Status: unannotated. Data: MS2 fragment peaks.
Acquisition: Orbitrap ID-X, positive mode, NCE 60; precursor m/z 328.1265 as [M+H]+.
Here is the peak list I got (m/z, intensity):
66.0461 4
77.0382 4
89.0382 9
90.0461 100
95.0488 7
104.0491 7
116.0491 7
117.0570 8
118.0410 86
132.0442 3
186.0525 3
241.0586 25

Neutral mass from [M+H]+: 328.1265 - 1.0073 = 327.1192 Da.
Formula: C15H16F3N3O2, -0.7 ppm, RDBE 8 (one of 28 candidates at 5 ppm).
Proposed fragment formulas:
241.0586 C11H8F3N2O+, loss of C4H9NO
117.0570 C8H7N+, loss of C7H10F3N2O2
116.0491 C8H6N+, loss of C7H11F3N2O2
104.0491 C7H6N+, loss of C8H11F3N2O2
89.0382 C7H5+, loss of C8H12F3N3O2
Structural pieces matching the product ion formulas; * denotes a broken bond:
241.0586 *Cc1cccc(-c2nc(CC(F)(F)F)no2)c1
104.0491 *NCc1cccc(*)c1
89.0382 *Cc1cccc(*)c1
Everything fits FC(F)(F)Cc1noc(-c2cccc(CNC3CCOC3)c2)n1, a C15H16F3N3O2 molecule.
